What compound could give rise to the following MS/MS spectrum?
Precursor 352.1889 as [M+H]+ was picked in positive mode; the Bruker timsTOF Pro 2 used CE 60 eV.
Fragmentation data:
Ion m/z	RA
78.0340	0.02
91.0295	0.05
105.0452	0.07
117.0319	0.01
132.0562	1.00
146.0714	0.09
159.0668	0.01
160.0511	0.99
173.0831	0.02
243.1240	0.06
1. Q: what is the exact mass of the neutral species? 351.1808
2. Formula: C18H21N7O
3. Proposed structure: Cn1cnc2cc(C(=O)N3CCCC3Cn3cc(C4CC4)nn3)cnc21
